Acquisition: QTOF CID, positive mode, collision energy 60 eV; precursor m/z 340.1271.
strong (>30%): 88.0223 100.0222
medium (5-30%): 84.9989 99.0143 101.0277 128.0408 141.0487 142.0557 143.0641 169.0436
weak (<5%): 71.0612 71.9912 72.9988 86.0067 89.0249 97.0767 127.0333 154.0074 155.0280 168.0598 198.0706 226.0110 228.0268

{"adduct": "[M+H]+", "formula": "C14H21N5OS2", "fragments": "198.0706 C8H12N3OS+, 169.0436 C7H9N2OS+, 143.0641 C6H11N2S+, 141.0487 C6H9N2S+, 128.0408 C5H8N2S+, 127.0333 C5H7N2S+, 100.0222 C4H6NS+, 99.0143 C4H5NS+", "rdbe": "7", "smiles": "CCC(CC)c1nnc(NC(=O)c2sc(N(C)C)nc2C)s1"}
